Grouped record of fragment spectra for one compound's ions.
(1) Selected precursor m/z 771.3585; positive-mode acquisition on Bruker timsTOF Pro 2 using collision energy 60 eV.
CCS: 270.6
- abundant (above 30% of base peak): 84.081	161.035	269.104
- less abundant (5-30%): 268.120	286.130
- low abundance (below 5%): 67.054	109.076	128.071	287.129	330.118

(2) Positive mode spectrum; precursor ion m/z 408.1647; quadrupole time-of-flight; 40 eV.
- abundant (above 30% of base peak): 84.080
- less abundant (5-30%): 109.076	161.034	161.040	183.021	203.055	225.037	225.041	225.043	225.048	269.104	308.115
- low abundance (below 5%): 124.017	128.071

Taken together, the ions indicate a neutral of 385.1756 from 771.3585 as [2M+H]+, 385.1755 from 408.1647 as [M+Na]+.
- Candidate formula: C19H23N5O4
- Major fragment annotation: from the [M+Na]+ precursor, 269.104 C14H13N4O2+, 225.041 C11H5N4O2+, 225.037 C9H6N4NaO2+, 161.034 C8H5N2O2+, 84.080 C5H10N+
- What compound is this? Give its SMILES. CC(C)(C)OC(=O)NC1(c2noc(-c3cccc4[nH]c(=O)[nH]c34)n2)CCCC1
